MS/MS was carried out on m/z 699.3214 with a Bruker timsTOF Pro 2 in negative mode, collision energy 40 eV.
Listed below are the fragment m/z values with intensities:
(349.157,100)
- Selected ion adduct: [2M-H]-
- Proposed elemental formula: C18H23FN2O4
- Rings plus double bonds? 8
